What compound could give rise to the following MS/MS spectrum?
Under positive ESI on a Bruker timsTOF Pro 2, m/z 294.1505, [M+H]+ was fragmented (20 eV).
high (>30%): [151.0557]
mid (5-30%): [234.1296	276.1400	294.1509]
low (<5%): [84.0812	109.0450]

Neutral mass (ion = [M+H]+): 294.1505 - 1.0073 = 293.1432 Da.
Of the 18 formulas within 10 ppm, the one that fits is C16H20FNO3 (+1.7 ppm, RDBE 7).
How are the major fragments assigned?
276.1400 C16H19FNO2+, loss of water (H2O)
234.1296 C14H17FNO+, loss of acetic acid (C2H4O2)
151.0557 C9H8FO+, loss of C7H13NO2
84.0812 C5H10N+, loss of C11H11FO3; tetrahydropyridinium (piperidine type)
Proposed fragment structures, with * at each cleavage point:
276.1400 *C(=O)CC1CCCCN1C(=O)c1cc(F)ccc1CC
234.1296 *C1CCCCN1C(=O)c1cc(F)ccc1CC
151.0557 *C(=O)c1cc(F)ccc1CC
84.0812 *C1CCCCN1*
Candidate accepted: CCc1ccc(F)cc1C(=O)N1CCCCC1CC(=O)O, C16H20FNO3.
